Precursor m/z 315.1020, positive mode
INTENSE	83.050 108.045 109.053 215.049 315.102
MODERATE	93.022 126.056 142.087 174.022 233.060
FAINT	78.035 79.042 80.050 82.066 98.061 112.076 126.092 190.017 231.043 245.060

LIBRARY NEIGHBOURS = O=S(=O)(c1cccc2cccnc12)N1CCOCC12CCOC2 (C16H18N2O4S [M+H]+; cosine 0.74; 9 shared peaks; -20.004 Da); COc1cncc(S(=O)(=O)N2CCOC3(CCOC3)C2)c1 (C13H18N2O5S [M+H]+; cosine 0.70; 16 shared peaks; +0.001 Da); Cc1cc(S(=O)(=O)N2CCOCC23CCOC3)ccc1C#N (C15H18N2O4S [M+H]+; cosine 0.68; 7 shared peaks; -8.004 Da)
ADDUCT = [M+H]+
CANDIDATE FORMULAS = C9H14F4N6S (+3.3 ppm), C13H18N2O5S (+3.4 ppm), C11H20FO7P (+5.3 ppm), C12H17F3O6 (-9.5 ppm); 62 CHNOPSFCl formulas within 10 ppm
FORMULA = C13H18N2O5S
GROUPS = methoxy; sulfonamide; pyridine; morpholine
SMILES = COc1cncc(S(=O)(=O)N2CCOCC23CCOC3)c1
INSTRUMENT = Bruker timsTOF Pro 2
COLLISION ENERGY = stepped 20/40/60 eV
CCS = 167.7
